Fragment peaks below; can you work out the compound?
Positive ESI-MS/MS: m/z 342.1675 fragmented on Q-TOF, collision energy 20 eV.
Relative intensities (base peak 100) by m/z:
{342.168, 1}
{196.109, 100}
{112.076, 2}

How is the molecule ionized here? [M+H]+. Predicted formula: C16H19N7O2. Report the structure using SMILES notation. Cc1noc(C2CN(Cc3nnnn3-c3ccccc3)CC(C)O2)n1. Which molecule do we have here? (2R,6R)-2-methyl-6-(3-methyl-1,2,4-oxadiazol-5-yl)-4-[(1-phenyl-1H-1,2,3,4-tetrazol-5-yl)methyl]morpholine.
